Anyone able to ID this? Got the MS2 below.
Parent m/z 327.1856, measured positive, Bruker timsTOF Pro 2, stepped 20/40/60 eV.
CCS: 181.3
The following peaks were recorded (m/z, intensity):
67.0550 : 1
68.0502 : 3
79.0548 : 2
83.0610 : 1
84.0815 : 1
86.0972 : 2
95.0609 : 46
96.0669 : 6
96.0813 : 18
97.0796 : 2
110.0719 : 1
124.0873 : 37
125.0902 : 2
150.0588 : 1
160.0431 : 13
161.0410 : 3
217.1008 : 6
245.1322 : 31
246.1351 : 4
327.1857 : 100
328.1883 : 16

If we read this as [M+H]+, the neutral should be 327.1856 - 1.0073 = 326.1783 Da.
Accurate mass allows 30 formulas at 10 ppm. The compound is C15H26N4O2S (+2.1 ppm, 5 rings plus double bonds).
Sub-formulas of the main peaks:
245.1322 C11H21N2O2S+, loss of C4H6N2
217.1008 C9H17N2O2S+, loss of C6H10N2
160.0431 C6H10NO2S+, loss of C9H17N3
124.0873 C6H10N3+, loss of C9H17NO2S
96.0813 C6H10N+, loss of C9H17N3O2S
95.0609 C5H7N2+, loss of C10H20N2O2S
Explained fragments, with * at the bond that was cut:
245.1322 *CN(CC(C)C)S(=O)(=O)N1CC2CCC1C2
160.0431 *S(=O)(=O)N1CC2CCC1C2
124.0873 *CN(*)Cc1cnn(C)c1
96.0813 *N1CC2CCC1C2
Formula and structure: C15H26N4O2S; CC(C)CN(Cc1cnn(C)c1)S(=O)(=O)N1CC2CCC1C2
